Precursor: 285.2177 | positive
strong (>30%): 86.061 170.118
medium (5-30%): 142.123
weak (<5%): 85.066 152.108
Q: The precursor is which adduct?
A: [M+H]+
Q: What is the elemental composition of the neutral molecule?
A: C15H28N2O3
Q: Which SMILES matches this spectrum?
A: CN(CCN1CCOC(C)(C)C1)C(=O)C1(O)CCCC1
Q: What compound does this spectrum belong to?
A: N-[2-(2,2-dimethylmorpholin-4-yl)ethyl]-1-hydroxy-N-methylcyclopentane-1-carboxamide
Q: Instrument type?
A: Bruker timsTOF Pro 2
Q: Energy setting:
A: 40 eV
Q: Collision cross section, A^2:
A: 167.7
